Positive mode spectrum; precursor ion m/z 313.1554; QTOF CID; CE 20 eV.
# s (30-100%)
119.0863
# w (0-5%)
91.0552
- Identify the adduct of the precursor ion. [M+H]+
- Formulas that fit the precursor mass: C18H20N2O3 (+2.3 ppm), C16H17FN6 (-5.6 ppm), C18H20F4 (-6.4 ppm), C13H26F2N2S2 (-7.8 ppm), C13H18F2N6O (-9.3 ppm); 36 CHNOPSFCl formulas within 10 ppm
- Write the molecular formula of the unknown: C18H20N2O3
- Assign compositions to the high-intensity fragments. 119.0863 C9H11+
- Compound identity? 6-{[(2,5-dimethylphenyl)methyl](methyl)carbamoyl}-2-methylpyridine-3-carboxylic acid
- Write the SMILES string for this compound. Cc1ccc(C)c(CN(C)C(=O)c2ccc(C(=O)O)c(C)n2)c1
